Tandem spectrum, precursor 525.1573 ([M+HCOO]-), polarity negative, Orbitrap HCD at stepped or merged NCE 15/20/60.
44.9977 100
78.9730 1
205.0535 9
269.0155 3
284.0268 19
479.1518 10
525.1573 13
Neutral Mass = 480.1598
Formula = C22H29ClN4O4S
Fragments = 479.1518 C22H28ClN4O4S-; 284.0268 C11H11ClN3O2S-; 269.0155 C11H10ClN2O2S-; 205.0535 C11H10ClN2-
Neutral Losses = CH2O2 (formic acid from the adduct) to 479.1518
Groups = amide, sulfonamide, benzene ring, piperidine, pyrazole, aryl chloride
Smiles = c1(-n2nc(C)c(S(=O)(=O)N3CCC(C(=O)NCC4CCCO4)CC3)c2C)ccc(Cl)cc1
Name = 1-{[1-(4-CHLOROPHENYL)-3,5-DIMETHYL-1H-PYRAZOL-4-YL]SULFONYL}-N-[(OXOLAN-2-YL)METHYL]PIPERIDINE-4-CARBOXAMIDE
